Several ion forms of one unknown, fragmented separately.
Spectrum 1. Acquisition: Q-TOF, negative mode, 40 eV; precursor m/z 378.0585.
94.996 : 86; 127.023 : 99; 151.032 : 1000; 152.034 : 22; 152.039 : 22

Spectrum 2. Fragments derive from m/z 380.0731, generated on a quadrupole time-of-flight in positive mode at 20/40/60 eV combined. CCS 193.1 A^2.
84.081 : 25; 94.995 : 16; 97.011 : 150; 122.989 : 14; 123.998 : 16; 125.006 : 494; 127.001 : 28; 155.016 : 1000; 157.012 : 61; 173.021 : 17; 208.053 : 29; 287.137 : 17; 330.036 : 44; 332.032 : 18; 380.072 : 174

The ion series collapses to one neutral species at 379.0658 from 378.0585 as [M-H]-; 379.0658 from 380.0731 as [M+H]+.
1. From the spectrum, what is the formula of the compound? C18H18ClNO4S
2. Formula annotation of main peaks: from the [M+H]+ precursor, 330.036 C17H13ClNO2S+, 155.016 C7H7O2S+, 125.006 C6H5OS+, 97.011 C5H5S+
3. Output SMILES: COCc1csc(C(=O)N2CC(C(=O)O)C(c3ccc(Cl)cc3)C2)c1
